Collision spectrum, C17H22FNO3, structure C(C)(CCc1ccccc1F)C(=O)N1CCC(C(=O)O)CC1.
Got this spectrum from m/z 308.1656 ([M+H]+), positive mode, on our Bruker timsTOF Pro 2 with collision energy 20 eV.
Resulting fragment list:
130.087 : 100 = C6H12NO2+; 308.166 : 72 = C17H23FNO3+; 151.092 : 42 = C10H12F+; 109.045 : 42 = C7H6F+; 179.087 : 12 = C11H12FO+; 112.076 : 12 = C6H10NO+
